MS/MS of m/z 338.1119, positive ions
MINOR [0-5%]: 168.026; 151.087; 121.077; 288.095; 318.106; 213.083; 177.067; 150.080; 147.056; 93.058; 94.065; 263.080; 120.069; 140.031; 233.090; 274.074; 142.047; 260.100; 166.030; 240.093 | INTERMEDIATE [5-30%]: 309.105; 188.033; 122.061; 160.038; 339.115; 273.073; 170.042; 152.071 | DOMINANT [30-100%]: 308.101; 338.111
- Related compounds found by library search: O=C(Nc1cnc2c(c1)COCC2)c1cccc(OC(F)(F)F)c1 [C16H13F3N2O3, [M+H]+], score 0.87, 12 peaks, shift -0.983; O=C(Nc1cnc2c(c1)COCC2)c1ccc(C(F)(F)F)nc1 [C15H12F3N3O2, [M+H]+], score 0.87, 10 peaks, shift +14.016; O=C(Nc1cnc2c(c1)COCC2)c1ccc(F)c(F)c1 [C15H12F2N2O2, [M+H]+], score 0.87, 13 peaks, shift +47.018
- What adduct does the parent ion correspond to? [M+H]+
- Monoisotopic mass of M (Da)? 337.1038
- Candidate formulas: C11H20FN5O2S2 (+1.1 ppm), C16H14F3N3O2 (+2.4 ppm), C19H11N7 (-8.8 ppm); 72 CHNOPSFCl formulas within 10 ppm
- Formula: C16H14F3N3O2
- Note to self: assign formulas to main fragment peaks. 308.101 C15H13F3N3O+; 188.033 C8H5F3NO+; 160.038 C7H5F3N+
- Deduced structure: Cc1ncc(C(F)(F)F)cc1C(=O)Nc1cnc2c(c1)COCC2
- Name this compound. 2-methyl-N-{5H,7H,8H-pyrano[4,3-b]pyridin-3-yl}-5-(trifluoromethyl)pyridine-3-carboxamide
- Which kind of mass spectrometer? Bruker timsTOF Pro 2
- Collision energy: 40 eV
- Collision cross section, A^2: 182.3
